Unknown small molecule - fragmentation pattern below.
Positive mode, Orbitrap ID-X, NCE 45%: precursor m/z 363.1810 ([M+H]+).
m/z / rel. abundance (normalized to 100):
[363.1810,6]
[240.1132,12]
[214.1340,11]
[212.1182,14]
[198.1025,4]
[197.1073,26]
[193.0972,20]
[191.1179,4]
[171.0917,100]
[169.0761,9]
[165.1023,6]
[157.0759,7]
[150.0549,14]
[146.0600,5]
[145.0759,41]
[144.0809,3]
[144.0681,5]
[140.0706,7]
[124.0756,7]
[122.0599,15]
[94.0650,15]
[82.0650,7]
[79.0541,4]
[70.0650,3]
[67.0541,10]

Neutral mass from [M+H]+: 363.1810 - 1.0073 = 362.1737 Da.
Mass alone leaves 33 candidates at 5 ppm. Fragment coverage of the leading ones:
C21H22N4O2 -1.5 ppm, 100%
C12H24FN8O2P -1.8 ppm, 97%
C14H19FN10O +2.7 ppm, 88%
C18H23FN4O3 -4.7 ppm, 100%
Result: C21H22N4O2 (-1.5 ppm, RDBE 13). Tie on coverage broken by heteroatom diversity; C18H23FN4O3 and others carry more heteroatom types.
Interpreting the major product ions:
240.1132 C14H14N3O+, loss of C7H9NO
212.1182 C13H14N3+, loss of C8H9NO2
197.1073 C13H13N2+, loss of C8H10N2O2
193.0972 C10H13N2O2+, loss of C11H10N2
171.0917 C11H11N2+, loss of C10H12N2O2
150.0549 C8H8NO2+, loss of C13H15N3
145.0759 C9H9N2+, loss of C12H14N2O2
122.0599 C7H8NO+, loss of C14H15N3O
94.0650 C6H8N+, loss of C15H15N3O2
Substructure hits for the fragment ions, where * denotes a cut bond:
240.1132 *C(=O)N1CCN(c2ccc3ccccc3n2)CC1
212.1182 *N1CCN(c2ccc3ccccc3n2)CC1
197.1073 *CCN(CC*)c1ccc2ccccc2n1
150.0549 *C(=O)c1onc2c1CCCC2
ID: O=C(c1onc2c1CCCC2)N1CCN(c2ccc3ccccc3n2)CC1  FORMULA: C21H22N4O2
